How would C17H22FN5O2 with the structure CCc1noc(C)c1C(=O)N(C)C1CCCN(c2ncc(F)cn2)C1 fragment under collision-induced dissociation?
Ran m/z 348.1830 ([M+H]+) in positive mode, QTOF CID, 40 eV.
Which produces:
+++ > 30 %: 126.047 / 152.063 / 180.094
++ 5–30 %: 96.045 / 138.054
+ ≤ 5 %: 68.014 / 114.047 / 124.031
